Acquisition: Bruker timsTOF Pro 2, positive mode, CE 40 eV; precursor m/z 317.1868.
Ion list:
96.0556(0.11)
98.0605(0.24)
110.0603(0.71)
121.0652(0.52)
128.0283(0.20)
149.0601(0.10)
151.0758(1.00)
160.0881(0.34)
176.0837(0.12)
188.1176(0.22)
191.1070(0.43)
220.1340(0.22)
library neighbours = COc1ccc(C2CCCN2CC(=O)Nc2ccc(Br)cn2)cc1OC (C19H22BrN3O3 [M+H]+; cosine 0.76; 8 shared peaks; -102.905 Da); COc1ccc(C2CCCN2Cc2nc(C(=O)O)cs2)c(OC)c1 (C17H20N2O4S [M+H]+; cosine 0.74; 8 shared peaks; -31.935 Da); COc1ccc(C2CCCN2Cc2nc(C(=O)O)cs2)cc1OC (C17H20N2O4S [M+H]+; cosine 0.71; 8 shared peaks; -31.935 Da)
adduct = [M+H]+
formula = C18H24N2O3
precursor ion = C18H25N2O3+
smiles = n1c(CN2CCCC2c2cc(OC)ccc2OC)oc(C)c1C
name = 2-{[2-(2,5-dimethoxyphenyl)pyrrolidin-1-yl]methyl}-4,5-dimethyl-1,3-oxazole
